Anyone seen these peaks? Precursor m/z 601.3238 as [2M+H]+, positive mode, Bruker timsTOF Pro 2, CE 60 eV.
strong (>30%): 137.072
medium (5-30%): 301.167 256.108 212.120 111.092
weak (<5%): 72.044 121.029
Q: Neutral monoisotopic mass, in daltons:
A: 300.1586
Q: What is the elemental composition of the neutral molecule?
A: C16H20N4O2
Q: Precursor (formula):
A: C32H41N8O4+
Q: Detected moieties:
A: amide, benzene ring, pyrazole
Q: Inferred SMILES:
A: c1(NC(=O)c2c(C)nn(C)c2C)ccc(C(=O)N(C)C)cc1
